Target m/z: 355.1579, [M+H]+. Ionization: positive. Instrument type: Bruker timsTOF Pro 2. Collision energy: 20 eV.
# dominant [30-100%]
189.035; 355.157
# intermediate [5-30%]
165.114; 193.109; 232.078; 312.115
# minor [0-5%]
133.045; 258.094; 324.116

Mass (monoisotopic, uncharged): 354.1492. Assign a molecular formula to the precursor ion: C19H20FN4O2+. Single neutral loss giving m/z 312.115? C2H5N. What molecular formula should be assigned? C19H19FN4O2. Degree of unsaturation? 12. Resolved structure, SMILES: Cn1cc(N2CCN(C(=O)c3ccc(-c4ccc(F)cc4)o3)CC2)cn1. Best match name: 1-[5-(4-fluorophenyl)furan-2-carbonyl]-4-(1-methyl-1H-pyrazol-4-yl)piperazine.
